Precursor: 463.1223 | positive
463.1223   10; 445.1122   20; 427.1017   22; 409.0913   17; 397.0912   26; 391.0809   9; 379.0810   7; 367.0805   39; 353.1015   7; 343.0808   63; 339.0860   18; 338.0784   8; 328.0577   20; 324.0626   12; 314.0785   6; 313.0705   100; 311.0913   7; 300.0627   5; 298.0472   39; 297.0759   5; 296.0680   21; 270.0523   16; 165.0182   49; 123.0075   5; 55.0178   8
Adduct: [M+H]+
Formula: C22H22O11
Fragments: 445.1122 C22H21O10+, 427.1017 C22H19O9+, 397.0912 C21H17O8+, 367.0805 C20H15O7+, 343.0808 C18H15O7+, 313.0705 C17H13O6+, 298.0472 C16H10O6+, 296.0680 C17H12O5+
Class: Phenylpropanoids and polyketides > Flavonoids
Np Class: Shikimates and Phenylpropanoids; Flavonoids; Flavones
Name: Isoscoparin
Smiles: COc1cc(-c2cc(=O)c3c(O)c(C4OC(CO)C(O)C(O)C4O)c(O)cc3o2)ccc1O
Instrument: Orbitrap ID-X, MSn scans merged into one pseudo-MS2
Collision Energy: NCE 20/30/40/60 merged
